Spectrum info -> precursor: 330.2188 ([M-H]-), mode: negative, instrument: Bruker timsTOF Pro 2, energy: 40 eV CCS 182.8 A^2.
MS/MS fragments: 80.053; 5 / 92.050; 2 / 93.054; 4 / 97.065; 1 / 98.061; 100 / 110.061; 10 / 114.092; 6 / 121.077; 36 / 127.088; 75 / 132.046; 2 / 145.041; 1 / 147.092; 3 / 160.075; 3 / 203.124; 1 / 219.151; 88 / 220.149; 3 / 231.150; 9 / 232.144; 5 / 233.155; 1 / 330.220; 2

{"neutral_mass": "331.2260", "formula": "C19H29N3O2", "rdbe": "7", "smiles": "CC(C)CCC(=O)Nc1ccccc1CN1CCCC(C(N)=O)C1"}
